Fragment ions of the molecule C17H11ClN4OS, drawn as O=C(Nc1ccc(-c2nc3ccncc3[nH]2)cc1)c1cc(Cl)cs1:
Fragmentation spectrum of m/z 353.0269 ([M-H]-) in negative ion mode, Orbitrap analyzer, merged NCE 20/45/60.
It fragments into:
116.957:45 181.064:3 192.056:2 207.067:8 208.075:16 235.062:100 353.026:85
